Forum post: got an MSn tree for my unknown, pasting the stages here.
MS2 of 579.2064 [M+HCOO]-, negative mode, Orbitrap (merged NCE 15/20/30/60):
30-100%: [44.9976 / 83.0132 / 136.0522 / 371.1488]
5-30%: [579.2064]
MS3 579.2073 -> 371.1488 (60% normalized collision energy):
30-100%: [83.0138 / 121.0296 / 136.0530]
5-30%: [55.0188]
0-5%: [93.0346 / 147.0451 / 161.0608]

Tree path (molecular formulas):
C28H35O13- -(C7H12O7)-> C21H23O6-
Which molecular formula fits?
C27H34O11
Deduced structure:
COc1ccc(CC2C(=O)OCC2Cc2ccc(OC3OC(CO)C(O)C(O)C3O)c(OC)c2)cc1OC
What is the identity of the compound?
Styraxlignolide f
Typical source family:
Styracaceae
